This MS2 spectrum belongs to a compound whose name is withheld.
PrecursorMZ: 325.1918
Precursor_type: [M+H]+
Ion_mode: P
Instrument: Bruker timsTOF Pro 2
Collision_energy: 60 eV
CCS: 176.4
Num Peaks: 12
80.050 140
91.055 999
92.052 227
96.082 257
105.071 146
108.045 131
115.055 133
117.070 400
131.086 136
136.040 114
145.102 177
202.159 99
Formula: C20H24N2O2
Smiles: CC1(CCc2ccccc2)CCN(Cc2ncccc2C(=O)O)C1
Name: 2-{[3-methyl-3-(2-phenylethyl)pyrrolidin-1-yl]methyl}pyridine-3-carboxylic acid
